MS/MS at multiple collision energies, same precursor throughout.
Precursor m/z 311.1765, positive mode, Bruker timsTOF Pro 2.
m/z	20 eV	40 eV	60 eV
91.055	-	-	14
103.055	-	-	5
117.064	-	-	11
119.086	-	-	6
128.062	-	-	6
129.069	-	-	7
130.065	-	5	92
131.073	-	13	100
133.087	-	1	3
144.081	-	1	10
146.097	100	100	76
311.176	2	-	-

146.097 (C10H12N+) is most intense at low collision energy but is overtaken by 131.073 (C9H9N+) at high collision energy.
Q: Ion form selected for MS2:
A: [M+H]+
Q: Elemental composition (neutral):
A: C19H22N2O2
Q: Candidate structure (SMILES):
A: CCOc1ccccc1NC(=O)CN1CCc2c(C)cccc21
